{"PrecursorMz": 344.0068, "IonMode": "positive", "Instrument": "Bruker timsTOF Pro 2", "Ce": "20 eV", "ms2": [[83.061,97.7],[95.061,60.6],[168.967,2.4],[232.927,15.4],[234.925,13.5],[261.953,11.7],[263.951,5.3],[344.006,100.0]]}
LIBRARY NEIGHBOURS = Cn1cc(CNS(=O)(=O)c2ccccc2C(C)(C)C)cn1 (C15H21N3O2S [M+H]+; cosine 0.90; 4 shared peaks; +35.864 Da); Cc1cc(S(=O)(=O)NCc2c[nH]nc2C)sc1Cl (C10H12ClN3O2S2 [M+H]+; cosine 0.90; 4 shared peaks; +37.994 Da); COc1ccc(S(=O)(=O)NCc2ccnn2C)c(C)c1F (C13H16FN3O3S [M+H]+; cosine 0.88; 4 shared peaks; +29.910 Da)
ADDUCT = [M+H]+
FORMULA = C12H14BrN3O2S
RDBE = 7
SMILES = n1(C)cc(CNS(=O)(=O)c2cc(C)ccc2Br)cn1
